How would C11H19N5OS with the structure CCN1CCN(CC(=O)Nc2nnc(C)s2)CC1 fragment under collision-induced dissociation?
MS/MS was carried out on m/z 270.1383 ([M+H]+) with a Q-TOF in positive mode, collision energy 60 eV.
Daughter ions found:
[70.066,161 / 82.066,42 / 83.062,143 / 84.082,1000 / 97.077,296 / 98.085,485 / 111.092,43 / 112.101,242 / 126.115,21 / 127.123,98]
Collision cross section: 162.2
